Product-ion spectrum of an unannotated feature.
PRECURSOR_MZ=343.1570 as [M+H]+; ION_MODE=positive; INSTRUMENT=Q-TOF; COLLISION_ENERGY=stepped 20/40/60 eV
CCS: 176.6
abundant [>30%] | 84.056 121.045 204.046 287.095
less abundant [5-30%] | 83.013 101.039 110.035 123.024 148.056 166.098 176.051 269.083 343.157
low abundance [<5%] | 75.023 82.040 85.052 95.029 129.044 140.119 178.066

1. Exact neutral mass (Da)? 342.1492
2. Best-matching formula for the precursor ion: C18H20FN4O2+
3. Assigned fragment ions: 287.095 C14H12FN4O2+, 204.046 C11H7FNO2+, 178.066 C10H9FNO+, 176.051 C10H7FNO+, 148.056 C9H7FN+, 110.035 C4H4N3O+, 95.029 C6H4F+, 84.056 C3H6N3+
4. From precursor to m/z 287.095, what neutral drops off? C4H8
5. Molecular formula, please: C18H19FN4O2
6. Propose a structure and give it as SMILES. CCC(C)n1nccc1NC(=O)Cc1coc(-c2ccc(F)cc2)n1
